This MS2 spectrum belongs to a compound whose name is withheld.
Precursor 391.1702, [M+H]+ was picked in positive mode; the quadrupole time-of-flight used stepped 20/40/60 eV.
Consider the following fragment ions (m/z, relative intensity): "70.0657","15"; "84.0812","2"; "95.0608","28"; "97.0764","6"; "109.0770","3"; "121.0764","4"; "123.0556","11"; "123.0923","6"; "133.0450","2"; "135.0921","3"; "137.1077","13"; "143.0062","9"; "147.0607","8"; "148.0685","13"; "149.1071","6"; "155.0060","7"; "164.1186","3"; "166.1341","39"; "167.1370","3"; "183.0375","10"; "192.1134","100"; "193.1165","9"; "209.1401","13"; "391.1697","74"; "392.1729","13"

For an [M+H]+ ion, the uncharged species has mass 391.1702 - 1.0073 = 390.1629 Da.
Accurate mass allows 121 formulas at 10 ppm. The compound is C20H24ClFN4O (+1.7 ppm, 10 rings plus double bonds).
Peak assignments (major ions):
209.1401 C10H17N4O+, loss of C10H8ClF
192.1134 C10H14N3O+, loss of C10H11ClFN
166.1341 C9H16N3+, loss of C11H9ClFNO
148.0685 C10H9F+, loss of C10H16ClN4O
137.1077 C8H13N2+, loss of C12H12ClFN2O
95.0608 C5H7N2+, loss of C15H18ClFN2O
70.0657 C4H8N+, loss of C16H17ClFN3O
Likely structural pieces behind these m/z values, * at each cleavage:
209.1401 *NC(=O)N1CCCC(c2ccnn2C)C1
192.1134 *C(=O)N1CCCC(c2ccnn2C)C1
166.1341 *N1CCCC(c2ccnn2C)C1
148.0685 *CC1(c2ccc(F)cc2*)CC1
ID: Cn1nccc1C1CCCN(C(=O)NCC2(c3ccc(F)cc3Cl)CC2)C1  FORMULA: C20H24ClFN4O
